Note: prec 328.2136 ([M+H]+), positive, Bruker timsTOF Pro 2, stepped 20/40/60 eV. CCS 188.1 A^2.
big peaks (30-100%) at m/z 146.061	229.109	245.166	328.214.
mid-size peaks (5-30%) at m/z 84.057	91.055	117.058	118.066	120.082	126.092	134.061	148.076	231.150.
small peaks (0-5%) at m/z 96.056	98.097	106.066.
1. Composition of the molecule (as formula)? C18H25N5O
2. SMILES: Cc1cc(C(=O)N2CCCC(C)C2)ccc1NCc1ncnn1C
